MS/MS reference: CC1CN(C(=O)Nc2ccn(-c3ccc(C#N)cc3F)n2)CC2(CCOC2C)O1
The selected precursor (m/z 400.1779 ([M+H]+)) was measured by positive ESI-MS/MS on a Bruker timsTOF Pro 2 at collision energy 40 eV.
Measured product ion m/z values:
strong (>30%): 97.065 229.053
medium (5-30%): 70.066 88.076 128.108 154.124 203.073 286.111
